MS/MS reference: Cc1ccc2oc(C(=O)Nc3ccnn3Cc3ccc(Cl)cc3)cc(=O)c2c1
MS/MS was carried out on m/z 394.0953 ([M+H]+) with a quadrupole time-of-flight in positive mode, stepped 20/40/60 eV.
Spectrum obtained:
125.0157	100	C7H6Cl+
394.0963	7	C21H17ClN3O3+
89.0388	6	C7H5+
98.9999	2
Ion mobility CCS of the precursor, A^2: 201.9
